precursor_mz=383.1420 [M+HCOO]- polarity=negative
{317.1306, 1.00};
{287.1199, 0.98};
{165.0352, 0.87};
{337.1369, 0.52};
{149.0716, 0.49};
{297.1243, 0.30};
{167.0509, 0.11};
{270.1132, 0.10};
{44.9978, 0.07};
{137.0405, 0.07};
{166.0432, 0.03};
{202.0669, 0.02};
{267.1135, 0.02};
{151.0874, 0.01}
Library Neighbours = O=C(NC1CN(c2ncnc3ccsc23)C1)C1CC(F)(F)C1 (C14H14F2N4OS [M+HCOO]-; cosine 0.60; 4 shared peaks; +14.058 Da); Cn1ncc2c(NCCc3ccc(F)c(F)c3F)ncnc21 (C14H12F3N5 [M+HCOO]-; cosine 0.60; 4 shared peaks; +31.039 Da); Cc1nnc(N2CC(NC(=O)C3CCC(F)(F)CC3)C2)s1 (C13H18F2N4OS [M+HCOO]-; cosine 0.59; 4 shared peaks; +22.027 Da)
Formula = C17H20F2N2O3
Fragments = 337.1369 C17H19F2N2O3-, 317.1306 C17H18FN2O3-, 287.1199 C16H16FN2O2-
Groups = amide, lactam, benzene ring, aryl fluoride
Smiles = CC(C)N1C(=O)CCC1C(=O)NC1(c2c(F)cccc2F)COC1
Name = (2S)-N-[3-(2,6-difluorophenyl)oxetan-3-yl]-5-oxo-1-(propan-2-yl)pyrrolidine-2-carboxamide
Instrument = Orbitrap ID-X
Collision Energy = NCE 15
